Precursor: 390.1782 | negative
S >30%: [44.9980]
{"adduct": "[M+HCOO]-", "formula": "C17H23N5O3", "smiles": "c1coc(CNC(=O)NC2CCN(c3nccnc3OCCC)C2)c1", "name": "1-[(FURAN-2-YL)METHYL]-3-[1-(3-PROPOXYPYRAZIN-2-YL)PYRROLIDIN-3-YL]UREA", "instrument": "Orbitrap ID-X", "collision_energy": "NCE 20%"}
